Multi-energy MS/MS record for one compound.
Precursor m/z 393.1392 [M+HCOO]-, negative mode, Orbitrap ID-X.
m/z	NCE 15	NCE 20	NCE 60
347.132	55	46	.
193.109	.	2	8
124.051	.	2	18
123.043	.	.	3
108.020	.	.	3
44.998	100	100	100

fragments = 347.132 C17H17F2N4O2-, 124.051 C5H6N3O-
formula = C17H18F2N4O2
smiles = CC(=O)Nc1cnn(C2CCN(C(=O)Cc3ccc(F)cc3F)C2)c1
